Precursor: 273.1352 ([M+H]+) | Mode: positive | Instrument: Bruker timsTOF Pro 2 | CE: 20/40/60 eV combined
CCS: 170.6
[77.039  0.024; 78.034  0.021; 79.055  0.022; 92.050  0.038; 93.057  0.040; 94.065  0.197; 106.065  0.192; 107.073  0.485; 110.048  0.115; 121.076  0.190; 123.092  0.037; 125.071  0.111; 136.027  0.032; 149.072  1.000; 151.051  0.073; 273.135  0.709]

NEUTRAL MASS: 272.1273
FORMULA: C14H16N4O2
FRAGMENTS: 151.051 C7H7N2O2+; 149.072 C8H9N2O+; 125.071 C6H9N2O+; 121.076 C7H9N2+; 110.048 C5H6N2O+; 107.073 C7H9N+; 106.065 C7H8N+; 94.065 C6H8N+
SMILES: COc1ncccc1NC(=O)NCc1ccncc1C
NAME: 3-(2-methoxypyridin-3-yl)-1-[(3-methylpyridin-4-yl)methyl]urea
